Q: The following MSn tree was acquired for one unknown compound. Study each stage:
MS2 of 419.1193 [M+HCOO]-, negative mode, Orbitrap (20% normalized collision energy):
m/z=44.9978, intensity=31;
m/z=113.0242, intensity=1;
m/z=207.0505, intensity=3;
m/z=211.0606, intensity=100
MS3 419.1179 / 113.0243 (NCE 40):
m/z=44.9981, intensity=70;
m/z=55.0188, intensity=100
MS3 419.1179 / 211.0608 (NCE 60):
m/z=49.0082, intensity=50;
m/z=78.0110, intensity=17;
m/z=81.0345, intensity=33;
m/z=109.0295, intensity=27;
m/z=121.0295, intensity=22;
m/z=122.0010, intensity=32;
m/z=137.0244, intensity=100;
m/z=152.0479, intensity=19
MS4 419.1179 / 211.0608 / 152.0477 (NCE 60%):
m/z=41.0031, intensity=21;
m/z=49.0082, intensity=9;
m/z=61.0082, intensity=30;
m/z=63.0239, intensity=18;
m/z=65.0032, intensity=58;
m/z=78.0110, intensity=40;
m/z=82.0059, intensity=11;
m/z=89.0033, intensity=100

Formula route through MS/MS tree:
C17H23O12-, minus C12H18O9 gives C5H5O3-
C17H23O12-, minus C7H12O7 gives C10H11O5-, minus C2H3O2 gives C8H8O3-
Anyone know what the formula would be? C16H22O10. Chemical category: Phenylpropanoids and polyketides > Tannins > Hydrolyzable tannins. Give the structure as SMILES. COc1cc(C(=O)OC2OC(CO)C(O)C(O)C2O)cc(OC)c1OC. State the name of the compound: C16H22O10.
